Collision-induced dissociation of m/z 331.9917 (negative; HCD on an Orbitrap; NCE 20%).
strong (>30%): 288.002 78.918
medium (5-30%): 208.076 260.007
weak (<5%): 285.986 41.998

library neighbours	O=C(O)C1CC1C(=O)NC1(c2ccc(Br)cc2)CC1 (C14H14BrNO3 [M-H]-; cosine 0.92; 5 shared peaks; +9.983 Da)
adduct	[M-H]-
formula	C15H12BrNO3
fragments	288.002 C14H11BrNO-; 285.986 C14H9BrNO-; 260.007 C13H11BrN-; 208.076 C14H10NO-; 78.918 Br-
diagnostic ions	78.918 = bromide
name	Bromfenac
smiles	Nc1c(CC(=O)O)cccc1C(=O)c1ccc(Br)cc1
